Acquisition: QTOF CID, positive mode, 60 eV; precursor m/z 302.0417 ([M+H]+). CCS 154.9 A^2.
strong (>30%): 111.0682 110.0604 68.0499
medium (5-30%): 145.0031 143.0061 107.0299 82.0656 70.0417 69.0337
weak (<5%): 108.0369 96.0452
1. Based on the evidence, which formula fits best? C13H13ClFNO2S
2. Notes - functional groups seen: benzene ring, aryl fluoride, aryl chloride
3. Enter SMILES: Cc1nc(CS(=O)Cc2ccc(F)cc2Cl)oc1C
4. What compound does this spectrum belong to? 2-{[(2-chloro-4-fluorophenyl)methanesulfinyl]methyl}-4,5-dimethyl-1,3-oxazole
